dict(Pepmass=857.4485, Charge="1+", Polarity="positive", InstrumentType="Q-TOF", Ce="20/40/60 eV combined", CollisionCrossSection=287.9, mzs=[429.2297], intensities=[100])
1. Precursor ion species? [2M+H]+
2. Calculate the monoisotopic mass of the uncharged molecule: 428.2212
3. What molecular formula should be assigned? C26H28N4O2
4. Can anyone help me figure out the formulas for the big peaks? 429.2297 C26H29N4O2+
